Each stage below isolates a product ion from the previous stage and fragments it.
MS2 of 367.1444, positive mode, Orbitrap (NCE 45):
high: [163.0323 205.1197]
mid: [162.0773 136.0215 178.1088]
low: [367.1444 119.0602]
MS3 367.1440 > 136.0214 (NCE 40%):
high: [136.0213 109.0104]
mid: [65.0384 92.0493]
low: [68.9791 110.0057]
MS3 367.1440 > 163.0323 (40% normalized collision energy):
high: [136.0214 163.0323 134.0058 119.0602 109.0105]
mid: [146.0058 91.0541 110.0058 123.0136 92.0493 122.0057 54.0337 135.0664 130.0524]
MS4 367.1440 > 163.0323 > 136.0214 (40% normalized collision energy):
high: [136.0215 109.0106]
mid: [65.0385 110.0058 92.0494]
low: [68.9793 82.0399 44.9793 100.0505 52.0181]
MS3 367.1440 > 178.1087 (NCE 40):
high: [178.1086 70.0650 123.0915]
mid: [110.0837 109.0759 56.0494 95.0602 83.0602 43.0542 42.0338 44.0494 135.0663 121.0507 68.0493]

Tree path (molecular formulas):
C17H19N8S+ -(C9H12N6)-> C8H7N2S+ -(CHN)-> C7H6NS+
C17H19N8S+ -(C9H7N3S)-> C8H12N5+
Selected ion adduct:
[M+H]+
Q: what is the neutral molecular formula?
C17H18N8S
Inferred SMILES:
c1(CN2CCN(c3cnn4cnnc4c3)CC2)cn[nH]c1-c1cccs1
Any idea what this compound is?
1-{[3-(THIOPHEN-2-YL)-1H-PYRAZOL-4-YL]METHYL}-4-{[1,2,4]TRIAZOLO[4,3-B]PYRIDAZIN-7-YL}PIPERAZINE
